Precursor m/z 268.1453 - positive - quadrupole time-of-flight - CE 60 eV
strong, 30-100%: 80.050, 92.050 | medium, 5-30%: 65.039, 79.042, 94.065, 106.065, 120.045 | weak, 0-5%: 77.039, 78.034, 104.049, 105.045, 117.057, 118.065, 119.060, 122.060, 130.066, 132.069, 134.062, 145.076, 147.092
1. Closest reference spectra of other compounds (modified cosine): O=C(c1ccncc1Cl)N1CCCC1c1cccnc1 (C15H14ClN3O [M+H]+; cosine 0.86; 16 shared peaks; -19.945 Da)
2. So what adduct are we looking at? [M+H]+
3. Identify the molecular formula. C16H17N3O
4. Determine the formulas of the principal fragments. 120.045 C7H6NO+, 94.065 C6H8N+, 92.050 C6H6N+, 80.050 C5H6N+, 79.042 C5H5N+
5. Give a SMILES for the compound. Cc1ccc(C(=O)N2CCCC2c2ccncc2)cn1
